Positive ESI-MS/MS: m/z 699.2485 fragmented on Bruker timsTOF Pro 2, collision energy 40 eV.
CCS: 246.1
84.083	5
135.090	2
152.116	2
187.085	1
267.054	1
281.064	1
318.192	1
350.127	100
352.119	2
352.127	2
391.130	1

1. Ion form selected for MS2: [2M+H]+
2. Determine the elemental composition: C15H19N5O3S
3. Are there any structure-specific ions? 84.083 = tetrahydropyridinium (piperidine type)
4. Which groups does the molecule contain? amide, sulfonamide, pyridine, piperidine, imidazole
5. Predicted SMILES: Cc1ncc(S(N)(=O)=O)cc1C(=O)N1CCCCC1c1ncc[nH]1
